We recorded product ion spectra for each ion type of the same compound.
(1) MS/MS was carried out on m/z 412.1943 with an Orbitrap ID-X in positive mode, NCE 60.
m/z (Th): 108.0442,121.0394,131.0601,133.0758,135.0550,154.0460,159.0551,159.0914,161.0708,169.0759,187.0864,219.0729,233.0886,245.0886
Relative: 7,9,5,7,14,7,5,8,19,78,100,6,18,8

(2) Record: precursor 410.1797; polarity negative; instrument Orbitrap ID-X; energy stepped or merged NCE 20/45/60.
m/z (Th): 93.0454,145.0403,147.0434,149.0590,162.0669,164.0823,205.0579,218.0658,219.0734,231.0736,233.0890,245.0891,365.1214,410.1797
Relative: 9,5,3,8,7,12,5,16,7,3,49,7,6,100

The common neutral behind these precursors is 411.1870 from 412.1943 as [M+H]+; 411.1870 from 410.1797 as [M-H]-.
Formula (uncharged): C22H23F2N5O
Fragment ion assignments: from the [M-H]- precursor, 233.0890 C13H11F2N2-, 218.0658 C12H8F2N2-, 164.0823 C8H10N3O-, 149.0590 C7H7N3O-, 93.0454 C5H5N2-
Which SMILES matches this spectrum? c1(C(=O)N(C)C)cccnc1N1CCC(c2ncc(-c3ccc(F)c(F)c3)[nH]2)CC1
